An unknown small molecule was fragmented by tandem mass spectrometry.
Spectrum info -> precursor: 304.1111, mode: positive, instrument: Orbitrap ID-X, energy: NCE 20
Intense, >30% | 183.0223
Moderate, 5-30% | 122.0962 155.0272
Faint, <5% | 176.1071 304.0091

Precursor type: [M+H]+. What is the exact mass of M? 303.1041. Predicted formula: C15H17N3O2S. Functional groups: amide, thiophene. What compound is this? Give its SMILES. c1csc(C(=O)NC2CCC(Oc3cnccn3)CC2)c1.
